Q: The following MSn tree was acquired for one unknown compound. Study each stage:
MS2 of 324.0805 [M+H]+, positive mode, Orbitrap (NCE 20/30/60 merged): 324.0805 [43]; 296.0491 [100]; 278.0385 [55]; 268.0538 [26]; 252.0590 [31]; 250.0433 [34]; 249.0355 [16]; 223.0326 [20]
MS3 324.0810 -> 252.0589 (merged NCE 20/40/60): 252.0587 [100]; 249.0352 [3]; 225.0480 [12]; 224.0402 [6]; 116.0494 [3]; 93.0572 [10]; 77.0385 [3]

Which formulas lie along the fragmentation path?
C17H14N3O2S+ -(C3H4O2)-> C14H10N3S+
{"formula": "C17H13N3O2S", "smiles": "CCOC(=O)c1sc2nccc3c2c1N=CN3c1ccccc1"}
